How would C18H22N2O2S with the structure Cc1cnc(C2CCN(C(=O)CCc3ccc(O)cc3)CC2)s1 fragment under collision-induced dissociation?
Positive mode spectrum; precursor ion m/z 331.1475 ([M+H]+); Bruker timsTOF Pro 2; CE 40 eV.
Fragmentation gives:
77.0391 2
82.0655 6
96.0812 3
100.0220 7
107.0495 52
121.0651 2
140.0533 4
154.0688 4
166.0687 39
181.0797 24
183.0954 100
Collision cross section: 172.1
